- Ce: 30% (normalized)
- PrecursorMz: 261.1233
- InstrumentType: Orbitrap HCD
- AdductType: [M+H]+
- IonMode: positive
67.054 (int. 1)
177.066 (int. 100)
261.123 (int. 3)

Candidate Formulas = C14H16N2O3 (-0.3 ppm), C10H20F3O2P (+2.8 ppm), C7H16N8OS (-2.9 ppm), C9H17ClN6O (+3.0 ppm); 11 CHNOPSFCl formulas within 5 ppm
Formula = C14H16N2O3
Fragments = 177.066 C9H9N2O2+
Smiles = COc1ccc2c(=O)n(CC3(O)CCC3)cnc2c1
